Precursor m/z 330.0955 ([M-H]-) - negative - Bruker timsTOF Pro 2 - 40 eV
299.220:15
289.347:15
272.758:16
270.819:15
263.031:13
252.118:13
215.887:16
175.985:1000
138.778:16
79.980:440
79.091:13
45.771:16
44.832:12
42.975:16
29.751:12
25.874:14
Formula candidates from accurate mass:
C21H17NOS (-0.9 ppm), C13H21N3O3S2 (+1.0 ppm), C13H19ClFN5S (-1.8 ppm), C15H19F2NO3S (-7.8 ppm); 64 CHNOPSFCl formulas within 10 ppm
Provide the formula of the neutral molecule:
C13H21N3O3S2
Identify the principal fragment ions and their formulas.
175.985 C5H6NO2S2-, 79.980 H2NO2S-
Assigned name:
5-[2-(aminomethyl)-3-methylpiperidine-1-carbonyl]-2-methylthiophene-3-sulfonamide
Which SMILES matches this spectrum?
Cc1sc(C(=O)N2CCCC(C)C2CN)cc1S(N)(=O)=O
